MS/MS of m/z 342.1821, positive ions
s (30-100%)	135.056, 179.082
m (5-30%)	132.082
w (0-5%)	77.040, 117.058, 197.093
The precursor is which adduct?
[M+H]+
Calculate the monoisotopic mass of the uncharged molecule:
341.1739
Which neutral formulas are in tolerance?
C19H23N3O3 (+2.6 ppm), C18H28ClNO3 (-2.8 ppm), C13H25F2N3O5 (-4.1 ppm), C17H22F3N3O (+9.8 ppm); 41 CHNOPSFCl formulas within 10 ppm
Suggest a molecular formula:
C19H23N3O3
Output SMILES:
C1(OC)(c2ccccc2)CN(C(=O)c2n[nH]c3c2CC(C)OC3C)C1
Instrument:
Bruker timsTOF Pro 2
CE:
40 eV
CCS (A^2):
185.6
